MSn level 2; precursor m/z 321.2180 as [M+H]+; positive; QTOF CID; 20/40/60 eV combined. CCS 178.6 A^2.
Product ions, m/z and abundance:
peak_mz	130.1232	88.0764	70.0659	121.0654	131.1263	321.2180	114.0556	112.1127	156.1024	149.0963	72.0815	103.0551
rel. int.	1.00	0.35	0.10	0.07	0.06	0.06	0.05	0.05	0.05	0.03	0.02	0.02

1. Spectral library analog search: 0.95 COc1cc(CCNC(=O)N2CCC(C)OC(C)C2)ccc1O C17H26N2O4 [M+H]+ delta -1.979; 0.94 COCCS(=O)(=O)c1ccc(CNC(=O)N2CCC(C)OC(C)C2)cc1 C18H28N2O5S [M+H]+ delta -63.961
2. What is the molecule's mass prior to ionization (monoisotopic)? 320.2100
3. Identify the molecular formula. C18H28N2O3
4. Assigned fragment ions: 130.1232 C7H16NO+; 121.0654 C8H9O+; 114.0556 C5H8NO2+; 88.0764 C4H10NO+; 70.0659 C4H8N+
5. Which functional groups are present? urea; benzene ring
6. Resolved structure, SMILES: CCOc1ccc(CCNC(=O)N2CCC(C)OC(C)C2)cc1
